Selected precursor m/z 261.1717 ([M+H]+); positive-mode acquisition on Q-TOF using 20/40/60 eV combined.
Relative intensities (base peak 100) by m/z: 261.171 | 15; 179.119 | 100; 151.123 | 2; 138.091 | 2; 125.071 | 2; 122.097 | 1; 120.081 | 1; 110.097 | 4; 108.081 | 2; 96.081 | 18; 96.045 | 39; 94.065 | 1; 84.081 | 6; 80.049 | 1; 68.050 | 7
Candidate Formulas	C14H20N4O (+2.7 ppm), C12H25N2O2P (-3.6 ppm), C14H28S2 (+4.5 ppm); 8 CHNOPSFCl formulas within 10 ppm
Formula	C14H20N4O
Smiles	n1(CC2CCCN2Cc2cc(C)no2)cc(C)cn1
Name	3-methyl-5-({2-[(4-methyl-1H-pyrazol-1-yl)methyl]pyrrolidin-1-yl}methyl)-1,2-oxazole
